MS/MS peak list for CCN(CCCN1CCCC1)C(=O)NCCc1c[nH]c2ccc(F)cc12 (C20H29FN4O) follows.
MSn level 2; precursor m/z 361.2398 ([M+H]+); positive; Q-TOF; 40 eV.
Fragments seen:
84.0445		2
84.0810		22
86.0966		40
101.0712		6
110.0968		16
112.0759		3
112.1125		100
129.1028		46
141.1026		10
157.1705		34
162.0722		38
290.1670		27
